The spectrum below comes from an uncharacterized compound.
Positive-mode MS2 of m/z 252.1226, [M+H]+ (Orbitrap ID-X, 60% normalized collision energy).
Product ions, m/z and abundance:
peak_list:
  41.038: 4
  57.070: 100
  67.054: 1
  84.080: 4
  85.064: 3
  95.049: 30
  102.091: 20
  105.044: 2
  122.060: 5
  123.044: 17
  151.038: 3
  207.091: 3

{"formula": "C13H17NO4", "groups": "carboxylic acid, amide, phenol, benzene ring", "smiles": "CC(C)(C)C(=O)NC(C(=O)O)c1ccc(O)cc1"}
